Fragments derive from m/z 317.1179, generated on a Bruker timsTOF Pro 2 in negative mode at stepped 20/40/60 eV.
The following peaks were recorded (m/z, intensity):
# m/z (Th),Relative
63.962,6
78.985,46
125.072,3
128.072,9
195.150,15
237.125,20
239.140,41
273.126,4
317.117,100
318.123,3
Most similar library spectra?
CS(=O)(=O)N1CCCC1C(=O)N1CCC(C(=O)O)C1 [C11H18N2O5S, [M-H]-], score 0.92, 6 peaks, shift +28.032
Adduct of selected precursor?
[M-H]-
Molecular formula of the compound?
C13H22N2O5S
Key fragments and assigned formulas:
239.140 C12H19N2O3-; 237.125 C12H17N2O3-; 78.985 CH3O2S-
Total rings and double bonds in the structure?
4
Which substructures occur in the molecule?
carboxylic acid, amide, sulfonamide, piperidine
Translate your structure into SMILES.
CS(=O)(=O)N1CCCCC1C(=O)N1CCCC(C(=O)O)C1
Any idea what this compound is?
1-(1-methanesulfonylpiperidine-2-carbonyl)piperidine-3-carboxylic acid
